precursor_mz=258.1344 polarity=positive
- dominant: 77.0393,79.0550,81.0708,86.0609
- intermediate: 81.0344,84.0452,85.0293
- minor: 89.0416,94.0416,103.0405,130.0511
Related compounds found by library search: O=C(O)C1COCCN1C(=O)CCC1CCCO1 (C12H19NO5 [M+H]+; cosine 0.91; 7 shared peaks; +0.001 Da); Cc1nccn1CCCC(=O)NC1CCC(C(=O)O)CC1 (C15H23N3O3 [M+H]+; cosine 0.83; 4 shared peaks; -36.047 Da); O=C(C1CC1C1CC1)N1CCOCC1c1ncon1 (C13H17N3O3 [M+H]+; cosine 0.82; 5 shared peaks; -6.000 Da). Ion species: [M+H]+. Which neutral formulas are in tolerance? C13H23NS2 (-0.3 ppm), C9H20FNO6 (-1.3 ppm), C12H19NO5 (+3.1 ppm), C10H21F2NO2S (+4.0 ppm), C7H20ClN5O3 (+6.4 ppm); 11 CHNOPSFCl formulas within 10 ppm. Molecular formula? C12H19NO5. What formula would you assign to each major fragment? 130.0511 C5H8NO3+; 86.0609 C4H8NO+; 85.0293 C4H5O2+; 84.0452 C4H6NO+; 81.0708 C6H9+; 81.0344 C5H5O+; 79.0550 C6H7+; 77.0393 C6H5+. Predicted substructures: carboxylic acid; amide; morpholine. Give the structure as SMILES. O=C(O)C1CN(C(=O)CCC2CCCO2)CCO1. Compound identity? 4-[3-(oxolan-2-yl)propanoyl]morpholine-2-carboxylic acid. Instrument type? Bruker timsTOF Pro 2. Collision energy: 60 eV. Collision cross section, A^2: 154.5.
